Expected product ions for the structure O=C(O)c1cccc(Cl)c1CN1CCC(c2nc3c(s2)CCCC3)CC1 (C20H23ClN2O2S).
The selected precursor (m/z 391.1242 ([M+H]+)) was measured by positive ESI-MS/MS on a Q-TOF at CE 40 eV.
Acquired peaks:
391.1224; I=66 / 373.1132; I=27 / 250.0632; I=25 / 223.1269; I=26 / 206.1003; I=100 / 180.0215; I=66 / 169.0056; I=53
